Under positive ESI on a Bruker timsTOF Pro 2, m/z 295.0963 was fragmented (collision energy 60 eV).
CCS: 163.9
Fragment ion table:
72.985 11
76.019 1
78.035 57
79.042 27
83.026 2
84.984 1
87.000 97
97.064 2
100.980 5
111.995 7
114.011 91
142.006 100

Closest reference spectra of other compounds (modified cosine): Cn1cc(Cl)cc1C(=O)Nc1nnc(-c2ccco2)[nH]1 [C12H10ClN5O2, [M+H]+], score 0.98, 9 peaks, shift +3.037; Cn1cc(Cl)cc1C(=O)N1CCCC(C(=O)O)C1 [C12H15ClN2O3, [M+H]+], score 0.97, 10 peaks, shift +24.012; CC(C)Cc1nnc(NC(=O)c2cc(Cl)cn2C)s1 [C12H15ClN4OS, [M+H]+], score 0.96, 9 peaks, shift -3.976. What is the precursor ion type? [M+H]+. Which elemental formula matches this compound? C13H15ClN4O2. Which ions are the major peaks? 142.006 C6H5ClNO+, 114.011 C5H5ClN+, 111.995 C5H3ClN+, 79.042 C5H5N+, 78.035 C5H4N+. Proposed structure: Cc1noc(C2CCN(C(=O)c3cc(Cl)cn3C)C2)n1. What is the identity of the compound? 5-[1-(4-chloro-1-methyl-1H-pyrrole-2-carbonyl)pyrrolidin-3-yl]-3-methyl-1,2,4-oxadiazole.
